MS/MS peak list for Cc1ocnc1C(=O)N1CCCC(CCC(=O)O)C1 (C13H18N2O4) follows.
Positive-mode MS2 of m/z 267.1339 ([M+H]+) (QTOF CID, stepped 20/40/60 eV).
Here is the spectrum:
#ProductMz;Abundance;label
68.0127;7.4;C3H2NO+
96.0811;4.1;C6H10N+
110.0240;100.0;C5H4NO2+
140.1075;2.5;C8H14NO+
205.0976;20.9;C11H13N2O2+
249.1242;27.7;C13H17N2O3+
267.1347;10.0;C13H19N2O4+
Collision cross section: 155.5
